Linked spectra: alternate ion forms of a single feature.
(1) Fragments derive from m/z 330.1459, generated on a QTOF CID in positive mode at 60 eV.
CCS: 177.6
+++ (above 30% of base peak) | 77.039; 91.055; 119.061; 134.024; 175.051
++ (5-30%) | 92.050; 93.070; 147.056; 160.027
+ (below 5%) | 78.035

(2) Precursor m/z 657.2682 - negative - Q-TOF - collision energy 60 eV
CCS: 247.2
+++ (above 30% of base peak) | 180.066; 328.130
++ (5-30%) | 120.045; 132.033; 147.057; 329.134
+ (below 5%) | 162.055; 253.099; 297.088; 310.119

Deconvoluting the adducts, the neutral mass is 329.1386 from 330.1459 as [M+H]+; 329.1377 from 657.2682 as [2M-H]-.
- So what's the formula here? C17H19N3O4
- What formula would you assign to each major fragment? from the [2M-H]- precursor, 328.130 C17H18N3O4-; 297.088 C16H13N2O4-; 180.066 C9H10NO3-; 147.057 C8H7N2O-; 120.045 C7H6NO-
- Write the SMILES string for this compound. OC(=O)C1CC2CC(NC(=O)c3occc3-c3cnn(C)c3)C2C1
